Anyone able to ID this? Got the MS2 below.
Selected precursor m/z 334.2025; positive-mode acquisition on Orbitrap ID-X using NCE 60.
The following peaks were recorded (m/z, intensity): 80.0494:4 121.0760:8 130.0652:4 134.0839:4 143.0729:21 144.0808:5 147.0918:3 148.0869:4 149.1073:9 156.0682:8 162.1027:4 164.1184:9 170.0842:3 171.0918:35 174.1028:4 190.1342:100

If [M+H]+ is correct, the neutral compound is 334.2025 - 1.0073 = 333.1952 Da.
Candidates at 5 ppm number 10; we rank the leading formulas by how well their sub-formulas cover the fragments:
C20H23N5 -0.4 ppm, 100%
C17H24FN5O -3.8 ppm, 100%
C12H27N7O2S +1.6 ppm, 15%
C19H27NO4 +3.6 ppm, 15%
C12H24F5N5 +0.1 ppm, 2%
Fragment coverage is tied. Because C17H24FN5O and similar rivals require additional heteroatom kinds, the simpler C20H23N5 is chosen (-0.4 ppm; RDBE 12).
Working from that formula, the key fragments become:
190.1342 C11H16N3+, loss of C9H8N2
174.1028 C10H12N3+, loss of C10H12N2
171.0918 C11H11N2+, loss of C9H13N3
164.1184 C9H14N3+, loss of C11H10N2
156.0682 C10H8N2+, loss of C10H16N3
149.1073 C9H13N2+, loss of C11H11N3
148.0869 C8H10N3+, loss of C12H14N2
134.0839 C8H10N2+, loss of C12H14N3
121.0760 C7H9N2+, loss of C13H15N3
Everything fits 4-[4-(2,5,6-trimethylpyrimidin-4-yl)piperazin-1-yl]quinoline, C20H23N5, SMILES Cc1nc(C)c(C)c(N2CCN(c3ccnc4ccccc34)CC2)n1.
